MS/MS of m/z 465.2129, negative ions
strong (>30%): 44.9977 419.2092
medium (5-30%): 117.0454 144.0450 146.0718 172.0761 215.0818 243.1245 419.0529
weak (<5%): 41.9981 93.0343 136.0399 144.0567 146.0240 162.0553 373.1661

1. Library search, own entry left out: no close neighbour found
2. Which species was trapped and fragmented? [M+HCOO]-
3. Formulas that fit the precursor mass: C18H32F4O6 (+2.8 ppm), C20H33FO8 (-3.0 ppm), C24H28N4O3 (-3.4 ppm); 49 CHNOPSFCl formulas within 5 ppm
4. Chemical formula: C24H28N4O3
5. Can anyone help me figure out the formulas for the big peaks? 419.2092 C24H27N4O3-; 215.0818 C12H11N2O2-; 172.0761 C11H10NO-; 162.0553 C9H8NO2-; 146.0718 C8H8N3-; 146.0240 C8H4NO2-; 144.0450 C9H6NO-; 117.0454 C7H5N2-
6. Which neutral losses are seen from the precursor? CH2O2 (formic acid from the adduct) to 419.2092
7. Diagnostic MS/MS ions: 41.9981 = cyanate
8. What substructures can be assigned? amide; benzene ring; pyrrolidine; imidazole
9. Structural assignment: CCOc1ccccc1C(=O)N1CCCC1C(=O)NCc1nc2ccccc2n1CC
10. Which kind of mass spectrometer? Orbitrap ID-X
11. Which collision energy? NCE 15/20/60 merged
